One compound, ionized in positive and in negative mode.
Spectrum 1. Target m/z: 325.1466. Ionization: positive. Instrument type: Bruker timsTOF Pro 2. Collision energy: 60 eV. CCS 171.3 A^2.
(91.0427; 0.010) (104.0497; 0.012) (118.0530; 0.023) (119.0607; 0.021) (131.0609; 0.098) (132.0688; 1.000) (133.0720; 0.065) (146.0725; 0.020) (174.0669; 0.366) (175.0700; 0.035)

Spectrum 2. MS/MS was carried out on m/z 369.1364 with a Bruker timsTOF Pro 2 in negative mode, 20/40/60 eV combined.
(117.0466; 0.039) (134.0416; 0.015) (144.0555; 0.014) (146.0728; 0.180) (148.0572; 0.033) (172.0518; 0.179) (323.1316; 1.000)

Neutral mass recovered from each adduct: 324.1393 from 325.1466 as [M+H]+, 324.1382 from 369.1364 as [M+HCOO]-.
{"formula": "C18H17FN4O", "fragments": "from the [M+HCOO]- precursor, 323.1316 C18H16FN4O-, 172.0518 C9H6N3O-, 148.0572 C9H7FN-, 146.0728 C8H8N3-", "smiles": "O=C(NCc1ccn2ccnc2c1)N1CCc2cc(F)ccc2C1"}
